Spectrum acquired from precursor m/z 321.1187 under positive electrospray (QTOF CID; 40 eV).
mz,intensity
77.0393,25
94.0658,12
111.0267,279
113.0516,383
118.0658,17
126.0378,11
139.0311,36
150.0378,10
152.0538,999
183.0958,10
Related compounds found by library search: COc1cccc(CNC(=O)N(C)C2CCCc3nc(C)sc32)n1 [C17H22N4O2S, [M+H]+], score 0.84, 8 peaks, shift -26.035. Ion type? [M+H]+. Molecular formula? C15H17FN4OS. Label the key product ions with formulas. 139.0311 C6H4FN2O+, 113.0516 C5H6FN2+, 111.0267 C6H7S+. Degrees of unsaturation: 9. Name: 1-(3-fluoropyridin-4-yl)-3-methyl-3-(2-methyl-4,5,6,7-tetrahydro-1,3-benzothiazol-7-yl)urea. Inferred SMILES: Cc1nc2c(s1)C(N(C)C(=O)Nc1ccncc1F)CCC2.
